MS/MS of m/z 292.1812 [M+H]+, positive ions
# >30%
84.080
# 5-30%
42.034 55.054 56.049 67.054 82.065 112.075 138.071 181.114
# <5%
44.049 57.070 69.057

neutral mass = 291.1747
formula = C16H22FN3O
diagnostic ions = 57.070 = butyl cation
smiles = CC1(C(=O)N2CCN(c3ccccc3F)CC2)CCNC1
instrument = Orbitrap ID-X
collision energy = NCE 60%
